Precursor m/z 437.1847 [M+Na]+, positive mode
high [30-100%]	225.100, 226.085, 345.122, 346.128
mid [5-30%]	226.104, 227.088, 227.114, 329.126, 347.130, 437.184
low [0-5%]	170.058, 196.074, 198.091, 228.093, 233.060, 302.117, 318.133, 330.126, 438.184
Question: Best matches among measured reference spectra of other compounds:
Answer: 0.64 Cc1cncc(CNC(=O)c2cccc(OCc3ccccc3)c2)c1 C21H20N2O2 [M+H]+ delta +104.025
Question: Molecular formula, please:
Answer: C26H26N2O3
Question: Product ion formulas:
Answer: 346.128 C19H19N2NaO3+; 329.126 C19H18N2NaO2+; 227.114 C12H16N2NaO+; 226.085 C12H13NNaO2+; 225.100 C12H14N2NaO+
Question: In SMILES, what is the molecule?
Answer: O=C(Nc1ccccc1)C1CCN(C(=O)c2ccccc2OCc2ccccc2)CC1
Question: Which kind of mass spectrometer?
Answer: Bruker timsTOF Pro 2
Question: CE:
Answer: 40 eV
Question: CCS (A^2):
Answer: 194.8
